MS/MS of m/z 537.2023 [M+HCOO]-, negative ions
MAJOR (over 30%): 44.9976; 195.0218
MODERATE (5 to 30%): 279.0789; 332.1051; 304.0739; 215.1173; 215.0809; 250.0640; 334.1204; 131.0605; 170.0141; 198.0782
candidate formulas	C23H32N4O6S (-0.3 ppm), C19H36F3N2O5PS (+1.3 ppm), C17H38Cl2N6O4S (-2.3 ppm), C24H25F5N6 (-4.0 ppm), C17H34F2N4O8S (-5.0 ppm); 146 CHNOPSFCl formulas within 5 ppm
formula	C23H32N4O6S
smiles	O=C(CN1C(=O)C2CCCCN2c2ccc(S(=O)(=O)N3CCCC3)cc21)NCC1COCCO1
instrument	Orbitrap ID-X
collision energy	NCE 60%
